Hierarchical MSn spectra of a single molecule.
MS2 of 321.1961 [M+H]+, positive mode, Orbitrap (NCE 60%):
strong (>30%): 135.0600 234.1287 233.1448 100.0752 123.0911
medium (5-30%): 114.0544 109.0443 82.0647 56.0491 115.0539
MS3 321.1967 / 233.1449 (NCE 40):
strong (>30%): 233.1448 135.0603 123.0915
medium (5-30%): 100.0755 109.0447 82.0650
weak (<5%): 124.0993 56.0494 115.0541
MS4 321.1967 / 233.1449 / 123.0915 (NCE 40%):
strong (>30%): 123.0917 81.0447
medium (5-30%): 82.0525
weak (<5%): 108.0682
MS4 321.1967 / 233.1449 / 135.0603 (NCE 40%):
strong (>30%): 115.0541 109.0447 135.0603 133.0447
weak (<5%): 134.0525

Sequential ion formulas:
C18H26FN2O2+, minus C4H8O2 gives C14H18FN2+, minus C7H7F gives C7H11N2+
C18H26FN2O2+, minus C4H8O2 gives C14H18FN2+, minus C5H10N2 gives C9H8F+
{"formula": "C18H25FN2O2", "smiles": "N1(C(CNC(=O)C(C)C)Cc2cccc(F)c2)CCCCC1=O"}
